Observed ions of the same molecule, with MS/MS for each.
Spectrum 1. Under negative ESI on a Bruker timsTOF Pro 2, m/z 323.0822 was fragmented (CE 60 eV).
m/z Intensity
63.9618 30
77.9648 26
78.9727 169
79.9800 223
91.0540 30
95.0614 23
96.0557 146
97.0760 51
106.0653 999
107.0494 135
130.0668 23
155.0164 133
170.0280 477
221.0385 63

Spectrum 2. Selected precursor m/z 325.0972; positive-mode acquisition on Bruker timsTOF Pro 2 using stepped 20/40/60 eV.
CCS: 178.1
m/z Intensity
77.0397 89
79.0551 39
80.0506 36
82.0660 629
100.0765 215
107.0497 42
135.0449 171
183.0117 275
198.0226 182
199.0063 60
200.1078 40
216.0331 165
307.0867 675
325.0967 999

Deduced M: 324.0895 from 323.0822 as [M-H]-, 324.0899 from 325.0972 as [M+H]+.
FORMULA: C13H16N4O4S
FRAGMENTS: from the [M+H]+ precursor, 307.0867 C13H15N4O3S+, 216.0331 C8H10NO4S+, 198.0226 C8H8NO3S+, 183.0117 C8H7O3S+, 135.0449 C8H7O2+
SMILES: CCn1cc(CNS(=O)(=O)c2cc(C)cc(C(=O)O)c2)nn1
